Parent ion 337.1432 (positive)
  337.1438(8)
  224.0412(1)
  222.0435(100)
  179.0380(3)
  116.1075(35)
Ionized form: [M+H]+. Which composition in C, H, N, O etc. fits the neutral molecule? C16H21ClN4O2. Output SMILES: Cn1c(CNC(=O)N2CCCC(CO)C2)nc2cccc(Cl)c21. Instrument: Bruker timsTOF Pro 2. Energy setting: 20 eV. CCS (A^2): 178.2.
